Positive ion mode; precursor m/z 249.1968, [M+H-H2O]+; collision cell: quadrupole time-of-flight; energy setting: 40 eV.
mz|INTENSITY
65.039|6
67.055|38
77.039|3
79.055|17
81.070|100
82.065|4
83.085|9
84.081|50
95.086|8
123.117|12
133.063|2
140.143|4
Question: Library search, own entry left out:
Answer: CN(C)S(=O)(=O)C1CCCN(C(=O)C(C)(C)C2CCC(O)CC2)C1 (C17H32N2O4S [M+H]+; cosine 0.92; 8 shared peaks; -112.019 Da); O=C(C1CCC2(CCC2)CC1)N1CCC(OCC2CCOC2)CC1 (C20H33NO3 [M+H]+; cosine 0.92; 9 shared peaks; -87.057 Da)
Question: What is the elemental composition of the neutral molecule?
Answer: C15H26N2O2
Question: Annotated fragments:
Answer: 123.117 C9H15+, 84.081 C5H10N+, 81.070 C6H9+, 79.055 C6H7+, 67.055 C5H7+
Question: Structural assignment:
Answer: O=C(NCC1(CO)CC1)NC1CC1C1CCCCC1
